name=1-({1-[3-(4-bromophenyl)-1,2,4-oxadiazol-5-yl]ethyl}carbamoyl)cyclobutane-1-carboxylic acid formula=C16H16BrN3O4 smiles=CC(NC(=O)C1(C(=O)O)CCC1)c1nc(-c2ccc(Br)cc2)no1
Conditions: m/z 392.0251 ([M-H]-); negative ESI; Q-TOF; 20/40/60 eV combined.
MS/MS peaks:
strong (>30%): 348.0354
medium (5-30%): 78.9192 98.0610 140.0723 149.0723 167.0822 248.9665
weak (<5%): 122.0610 151.0883 305.0294
CCS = 193.5
